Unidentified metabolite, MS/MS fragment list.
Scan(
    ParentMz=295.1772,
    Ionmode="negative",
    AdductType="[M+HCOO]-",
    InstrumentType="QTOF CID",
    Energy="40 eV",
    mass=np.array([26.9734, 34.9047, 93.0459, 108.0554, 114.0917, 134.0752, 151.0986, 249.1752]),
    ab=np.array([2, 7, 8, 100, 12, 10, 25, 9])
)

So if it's [M+HCOO]-, the molecule itself is 295.1772 - 44.9982 = 250.1790 Da.
Candidates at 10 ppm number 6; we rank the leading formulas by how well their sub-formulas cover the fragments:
C13H22N4O -1.5 ppm, 90%
C11H27N2O2P -8.1 ppm, 90%
C12H27ClN2O -8.8 ppm, 76%
C10H23FN4O2 -6.0 ppm, 18%
Fragment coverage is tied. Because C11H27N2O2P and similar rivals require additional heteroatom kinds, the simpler C13H22N4O is chosen (-1.5 ppm; RDBE 5).
Here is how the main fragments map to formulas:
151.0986 C7H11N4-, loss of C7H12O3
114.0917 C6H12NO-, loss of C8H11N3O2
108.0554 C5H6N3-, loss of C9H17NO3
93.0459 C5H5N2-, loss of C9H18N2O3
Rough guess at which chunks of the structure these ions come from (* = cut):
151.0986 *NCCNc1ccc(C)nn1
114.0917 *NC(=O)C(CC)CC
108.0554 *Nc1ccc(C)nn1
93.0459 *c1ccc(C)nn1
Structure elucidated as CCC(CC)C(=O)NCCNc1ccc(C)nn1; its formula is C13H22N4O.
